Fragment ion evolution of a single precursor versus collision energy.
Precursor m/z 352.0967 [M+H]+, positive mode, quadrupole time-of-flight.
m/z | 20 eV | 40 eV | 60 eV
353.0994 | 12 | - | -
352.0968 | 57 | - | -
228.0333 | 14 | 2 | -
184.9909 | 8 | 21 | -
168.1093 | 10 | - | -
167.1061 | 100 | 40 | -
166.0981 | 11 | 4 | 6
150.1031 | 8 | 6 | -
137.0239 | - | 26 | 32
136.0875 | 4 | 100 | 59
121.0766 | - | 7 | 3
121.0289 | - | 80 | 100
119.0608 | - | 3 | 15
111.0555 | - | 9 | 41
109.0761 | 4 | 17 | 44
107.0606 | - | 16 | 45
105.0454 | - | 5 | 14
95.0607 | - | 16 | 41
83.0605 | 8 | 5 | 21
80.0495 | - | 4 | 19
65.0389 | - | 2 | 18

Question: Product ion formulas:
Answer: 228.0333 C9H10NO4S+; 184.9909 C7H5O4S+; 166.0981 C8H12N3O+; 136.0875 C7H10N3+; 121.0289 C7H5O2+; 119.0608 C7H7N2+; 111.0555 C5H7N2O+; 109.0761 C6H9N2+
Question: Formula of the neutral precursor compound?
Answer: C15H17N3O5S
Question: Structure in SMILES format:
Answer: Cn1cc(C2CN(S(=O)(=O)c3ccc4c(c3)OCO4)CCO2)cn1
Question: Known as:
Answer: 4-(1,3-dioxaindane-5-sulfonyl)-2-(1-methyl-1H-pyrazol-4-yl)morpholine
